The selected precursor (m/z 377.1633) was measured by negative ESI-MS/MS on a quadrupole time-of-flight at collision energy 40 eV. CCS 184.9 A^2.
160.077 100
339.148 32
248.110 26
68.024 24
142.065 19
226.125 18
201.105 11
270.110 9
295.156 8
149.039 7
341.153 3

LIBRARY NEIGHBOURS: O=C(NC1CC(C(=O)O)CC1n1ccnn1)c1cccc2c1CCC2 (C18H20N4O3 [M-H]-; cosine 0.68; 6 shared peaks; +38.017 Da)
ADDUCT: [M+HCOO]-
FORMULA: C17H21FN4O2
FRAGMENTS: 295.156 C17H19N4O-; 248.110 C14H15FNO2-; 160.077 C10H10NO-; 142.065 C10H8N-; 68.024 C2H2N3-
SMILES: O=C(CCc1ccc(F)cc1)N1CCCC(O)(Cn2ccnn2)C1
